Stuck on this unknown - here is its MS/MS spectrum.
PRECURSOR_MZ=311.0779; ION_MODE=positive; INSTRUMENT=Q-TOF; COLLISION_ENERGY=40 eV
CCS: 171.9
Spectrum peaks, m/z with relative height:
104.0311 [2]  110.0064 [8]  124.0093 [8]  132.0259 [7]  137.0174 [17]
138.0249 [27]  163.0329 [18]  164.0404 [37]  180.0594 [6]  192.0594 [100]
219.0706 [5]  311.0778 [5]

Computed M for [M+H]+: 311.0779 - 1.0073 = 310.0706
Candidates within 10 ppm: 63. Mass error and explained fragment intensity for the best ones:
C8H16ClN6O3P -1.2 ppm, 100%
C13H12F2N4OS +2.0 ppm, 100%
C10H10F4N4O3 +5.5 ppm, 100%
C9H12F2N4O6 -6.0 ppm, 100%
Fragment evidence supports C13H12F2N4OS and C10H10F4N4O3 equally; accepted formula C13H12F2N4OS at +2.0 ppm with RDBE 9.
Top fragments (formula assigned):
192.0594 C9H10N3S+, loss of C4H3F2NO
180.0594 C8H10N3S+, loss of C5H3F2NO
164.0404 C8H8N2S+, loss of C5H5F2N2O
163.0329 C8H7N2S+, loss of C5H6F2N2O
137.0174 C6H5N2S+, loss of C7H8F2N2O
132.0259 C5H4F2NO+, loss of C8H9N3S
Q: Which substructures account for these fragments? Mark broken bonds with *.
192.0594 *CNc1nc(CC)nc2sccc12
180.0594 *Nc1nc(CC)nc2sccc12
164.0404 *c1nc(CC)nc2sccc12
163.0329 *c1nc(CC)nc2sccc12
Verdict: CCc1nc(NCc2cc(C(F)F)on2)c2ccsc2n1 (formula C13H12F2N4OS).
